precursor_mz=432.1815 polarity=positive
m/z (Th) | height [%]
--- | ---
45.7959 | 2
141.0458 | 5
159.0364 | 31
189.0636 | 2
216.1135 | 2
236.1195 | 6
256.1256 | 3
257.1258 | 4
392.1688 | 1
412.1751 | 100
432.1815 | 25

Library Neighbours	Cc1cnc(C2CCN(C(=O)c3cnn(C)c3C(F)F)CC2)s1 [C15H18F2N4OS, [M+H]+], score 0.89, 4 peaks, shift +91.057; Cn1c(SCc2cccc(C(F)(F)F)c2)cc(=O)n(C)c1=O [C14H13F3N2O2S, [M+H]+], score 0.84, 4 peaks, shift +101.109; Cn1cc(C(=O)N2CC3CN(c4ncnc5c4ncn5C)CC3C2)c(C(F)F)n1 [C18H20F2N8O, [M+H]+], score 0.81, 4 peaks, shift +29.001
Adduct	[M+H]+
Candidate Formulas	C19H22F5N5O (-0.5 ppm), C16H26FN7O4S (-2.0 ppm), C14H25F4N7O2S (+3.6 ppm); 69 CHNOPSFCl formulas within 5 ppm
Formula	C19H22F5N5O
Precursor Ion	C19H23F5N5O+
Smiles	CN(CC1CCN(C(=O)c2cn(C)nc2C(F)F)CC1)c1cc(C(F)(F)F)ccn1
Instrument	Orbitrap ID-X
Collision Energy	30% (normalized)
